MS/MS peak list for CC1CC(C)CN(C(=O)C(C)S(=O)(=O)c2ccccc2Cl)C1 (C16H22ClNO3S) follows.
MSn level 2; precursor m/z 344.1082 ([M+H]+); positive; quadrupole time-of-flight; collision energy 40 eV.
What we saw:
84.082 101
98.097 214
111.000 57
112.113 149
114.128 131
138.997 67
139.032 76
140.108 126
140.144 61
154.123 999
168.139 70
169.147 94
